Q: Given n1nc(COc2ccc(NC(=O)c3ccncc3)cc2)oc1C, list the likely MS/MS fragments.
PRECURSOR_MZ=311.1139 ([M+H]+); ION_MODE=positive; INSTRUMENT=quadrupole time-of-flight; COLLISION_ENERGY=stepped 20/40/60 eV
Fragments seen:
tall, over 30%	311.115 [C16H15N4O3+] 214.075 [C12H10N2O2+] 106.029 [C6H4NO+]
medium, 5 to 30%	293.105 [C16H13N4O2+] 252.078 110.037 98.048 [C4H6N2O+] 79.042 [C5H5N+] 78.034 [C5H4N+]
short, up to 5%	227.082 [C13H11N2O2+] 213.067 [C12H9N2O2+] 162.067 [C8H8N3O+]
